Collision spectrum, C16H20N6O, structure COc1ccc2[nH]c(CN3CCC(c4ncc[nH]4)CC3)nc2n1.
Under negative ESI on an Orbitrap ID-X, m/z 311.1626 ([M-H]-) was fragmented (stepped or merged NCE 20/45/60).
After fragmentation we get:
**ABUNDANT** 150.1032 [C8H12N3-] / 311.1632 [C16H19N6O-]
**LESS ABUNDANT** 146.0355 [C7H4N3O-] / 147.0434 / 148.0875 [C8H10N3-]
**LOW ABUNDANCE** 93.0453 [C5H5N2-] / 160.0510 [C8H6N3O-] / 174.0543 [C8H6N4O-] / 184.0197 / 187.0622 [C9H7N4O-]
